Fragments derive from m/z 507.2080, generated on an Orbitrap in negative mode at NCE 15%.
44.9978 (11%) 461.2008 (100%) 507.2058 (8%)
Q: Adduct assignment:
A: [M+HCOO]-
Q: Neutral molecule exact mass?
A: 462.2101
Q: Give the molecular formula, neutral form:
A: C21H34O11
Q: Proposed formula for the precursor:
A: C22H35O13-
Q: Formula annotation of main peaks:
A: 461.2008 C21H33O11-
